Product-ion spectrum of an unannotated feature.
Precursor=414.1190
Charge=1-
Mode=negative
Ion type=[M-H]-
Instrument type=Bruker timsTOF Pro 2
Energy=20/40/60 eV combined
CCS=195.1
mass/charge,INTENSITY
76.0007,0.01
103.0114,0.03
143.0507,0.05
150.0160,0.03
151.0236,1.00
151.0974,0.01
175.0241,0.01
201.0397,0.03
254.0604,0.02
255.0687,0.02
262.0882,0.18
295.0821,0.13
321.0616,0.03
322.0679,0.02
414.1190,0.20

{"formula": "C20H16F3N5O2", "smiles": "CC1=C(C(=O)Nc2ccccc2)C(c2cccc(O)c2)n2nc(C(F)(F)F)nc2N1", "name": "7-(3-hydroxyphenyl)-5-methyl-N-phenyl-2-(trifluoromethyl)-4H,7H-[1,2,4]triazolo[1,5-a]pyrimidine-6-carboxamide"}
